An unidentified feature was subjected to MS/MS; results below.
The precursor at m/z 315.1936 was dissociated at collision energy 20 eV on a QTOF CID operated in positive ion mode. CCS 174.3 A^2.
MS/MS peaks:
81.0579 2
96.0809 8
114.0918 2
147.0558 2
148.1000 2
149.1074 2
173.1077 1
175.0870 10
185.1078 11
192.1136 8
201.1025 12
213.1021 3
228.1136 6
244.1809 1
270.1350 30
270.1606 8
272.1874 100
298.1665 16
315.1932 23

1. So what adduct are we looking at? [M+H]+
2. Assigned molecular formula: C16H22N6O
3. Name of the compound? 7-({[1-(propan-2-yl)-1H-1,2,3-triazol-4-yl]methyl}amino)-1,2,3,4-tetrahydroquinoline-1-carboxamide
4. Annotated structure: CC(C)n1cc(CNc2ccc3c(c2)N(C(N)=O)CCC3)nn1
